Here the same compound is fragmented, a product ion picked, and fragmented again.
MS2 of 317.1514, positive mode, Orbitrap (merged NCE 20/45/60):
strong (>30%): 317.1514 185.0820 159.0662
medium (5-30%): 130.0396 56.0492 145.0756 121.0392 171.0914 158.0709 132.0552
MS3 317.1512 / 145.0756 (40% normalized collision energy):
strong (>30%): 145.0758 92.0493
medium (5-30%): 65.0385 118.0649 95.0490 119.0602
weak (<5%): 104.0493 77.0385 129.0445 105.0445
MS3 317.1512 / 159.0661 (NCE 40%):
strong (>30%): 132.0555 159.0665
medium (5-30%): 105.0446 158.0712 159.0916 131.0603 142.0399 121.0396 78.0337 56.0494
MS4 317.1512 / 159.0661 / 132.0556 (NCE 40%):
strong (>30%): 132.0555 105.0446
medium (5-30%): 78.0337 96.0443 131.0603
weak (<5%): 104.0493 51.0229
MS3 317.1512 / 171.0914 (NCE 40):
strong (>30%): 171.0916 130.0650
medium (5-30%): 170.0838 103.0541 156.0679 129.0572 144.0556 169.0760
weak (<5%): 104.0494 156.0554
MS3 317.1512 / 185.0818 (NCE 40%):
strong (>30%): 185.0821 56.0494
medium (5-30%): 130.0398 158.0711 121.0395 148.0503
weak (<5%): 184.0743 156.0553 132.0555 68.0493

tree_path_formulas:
C18H17N6+, minus C9H8N4 gives C9H9N2+
C18H17N6+, minus C10H10N2 gives C8H7N4+, minus CHN gives C7H6N3+
C18H17N6+, minus C7H6N4 gives C11H11N2+
C18H17N6+, minus C8H8N2 gives C10H9N4+
Ion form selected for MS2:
[M+H]+
What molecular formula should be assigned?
C18H16N6
Any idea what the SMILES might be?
n1(C2CN(c3ncnc4ncccc34)C2)c(C)nc2ccccc21
